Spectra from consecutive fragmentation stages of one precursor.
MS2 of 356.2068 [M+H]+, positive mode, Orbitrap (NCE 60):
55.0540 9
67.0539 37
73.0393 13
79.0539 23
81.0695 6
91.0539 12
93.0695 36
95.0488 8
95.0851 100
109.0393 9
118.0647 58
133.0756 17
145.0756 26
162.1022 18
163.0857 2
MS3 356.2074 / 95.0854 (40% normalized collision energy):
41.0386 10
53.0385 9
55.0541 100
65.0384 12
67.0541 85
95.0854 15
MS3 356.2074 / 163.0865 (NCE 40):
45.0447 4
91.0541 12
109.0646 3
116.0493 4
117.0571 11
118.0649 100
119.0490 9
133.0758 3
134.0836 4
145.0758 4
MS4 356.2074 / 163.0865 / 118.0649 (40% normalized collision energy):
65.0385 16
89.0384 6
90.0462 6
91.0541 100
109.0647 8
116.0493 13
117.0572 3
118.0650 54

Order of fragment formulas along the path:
C19H26N5O2+, minus C12H15N5O2 gives C7H11+
Top-ranked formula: C19H25N5O2. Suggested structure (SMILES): Cc1ccc(-c2nnn(CC(=O)NC3CCCC34CCOCC4)n2)cc1.
